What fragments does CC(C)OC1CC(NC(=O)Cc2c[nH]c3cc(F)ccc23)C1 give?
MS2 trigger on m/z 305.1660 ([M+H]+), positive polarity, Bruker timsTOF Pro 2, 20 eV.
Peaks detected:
mass/charge	I(rel)
70.0654	3
88.0758	12
130.1230	7
148.0563	34
203.0619	2
245.1095	13
263.1197	100
305.1667	20
